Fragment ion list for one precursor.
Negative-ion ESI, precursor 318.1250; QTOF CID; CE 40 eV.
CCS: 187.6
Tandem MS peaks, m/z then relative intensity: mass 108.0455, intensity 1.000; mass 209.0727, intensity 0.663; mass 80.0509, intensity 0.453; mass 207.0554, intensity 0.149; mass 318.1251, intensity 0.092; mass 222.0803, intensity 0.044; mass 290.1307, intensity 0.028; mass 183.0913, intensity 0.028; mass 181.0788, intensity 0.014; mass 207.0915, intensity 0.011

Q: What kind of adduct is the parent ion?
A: [M-H]-
Q: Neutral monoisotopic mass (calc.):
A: 319.1321
Q: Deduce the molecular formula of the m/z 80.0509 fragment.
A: C5H6N-
Q: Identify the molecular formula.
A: C19H17N3O2
Q: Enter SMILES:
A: Cn1ccc(C(=O)Nc2ccc(Cc3ccncc3)cc2)cc1=O
